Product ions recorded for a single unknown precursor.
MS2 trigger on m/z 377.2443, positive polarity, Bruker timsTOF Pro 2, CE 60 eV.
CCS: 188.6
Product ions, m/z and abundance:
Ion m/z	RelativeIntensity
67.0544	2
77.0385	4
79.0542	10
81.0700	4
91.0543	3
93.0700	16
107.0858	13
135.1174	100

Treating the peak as [M+H]+ leaves a neutral of 377.2443 - 1.0073 = 376.2370 Da.
formula_candidates=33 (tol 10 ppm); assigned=C21H32N2O4; error=+2.2 ppm; rdbe=7
Fragment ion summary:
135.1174 C10H15+, loss of C11H18N2O4
107.0858 C8H11+, loss of C13H22N2O4
93.0700 C7H9+, loss of C14H24N2O4
81.0700 C6H9+, loss of C15H24N2O4
79.0542 C6H7+, loss of C15H26N2O4
Best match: O=C(C(C(=O)N1CCOCC1)C12CC3CC(CC(C3)C1)C2)N1CCOCC1 [C21H32N2O4]
